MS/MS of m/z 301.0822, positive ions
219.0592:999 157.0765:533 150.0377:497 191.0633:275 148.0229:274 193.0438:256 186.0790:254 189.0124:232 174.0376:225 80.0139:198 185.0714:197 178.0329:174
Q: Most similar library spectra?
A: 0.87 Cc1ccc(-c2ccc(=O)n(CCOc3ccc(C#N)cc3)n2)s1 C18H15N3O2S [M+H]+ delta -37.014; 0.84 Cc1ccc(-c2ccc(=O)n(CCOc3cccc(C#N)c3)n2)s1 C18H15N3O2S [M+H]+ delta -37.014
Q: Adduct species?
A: [M+H]+
Q: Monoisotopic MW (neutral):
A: 300.0744
Q: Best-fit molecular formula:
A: C13H14F2N2O2S
Q: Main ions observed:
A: 219.0592 C11H11N2OS+, 191.0633 C10H11N2S+
Q: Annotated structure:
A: Cc1ccc(-c2ccc(=O)n(CCOCC(F)F)n2)s1
Q: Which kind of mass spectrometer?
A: Bruker timsTOF Pro 2
Q: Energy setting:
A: 40 eV
Q: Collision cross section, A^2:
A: 163.9
